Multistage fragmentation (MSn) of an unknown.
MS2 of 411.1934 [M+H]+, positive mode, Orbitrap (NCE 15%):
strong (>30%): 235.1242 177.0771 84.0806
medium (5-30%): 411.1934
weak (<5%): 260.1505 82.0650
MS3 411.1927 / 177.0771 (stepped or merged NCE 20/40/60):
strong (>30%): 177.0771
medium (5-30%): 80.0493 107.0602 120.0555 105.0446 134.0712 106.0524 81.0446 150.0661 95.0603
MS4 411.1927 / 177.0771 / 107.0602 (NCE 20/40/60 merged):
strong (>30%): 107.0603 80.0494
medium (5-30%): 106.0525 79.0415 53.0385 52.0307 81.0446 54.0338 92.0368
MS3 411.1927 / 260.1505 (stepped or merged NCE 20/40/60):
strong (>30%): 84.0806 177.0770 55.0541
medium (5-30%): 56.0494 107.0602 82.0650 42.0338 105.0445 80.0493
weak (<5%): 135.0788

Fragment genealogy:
C21H24FN6O2+, minus C13H15FN2O gives C8H9N4O+, minus C2H2N2O gives C6H7N2+
C21H24FN6O2+, minus C8H6FNO gives C13H18N5O+
formula	C21H23FN6O2
smiles	Cn1cc(-c2cnc(OC3CCN(C(=O)NCc4ccc(F)cc4)CC3)nc2)cn1
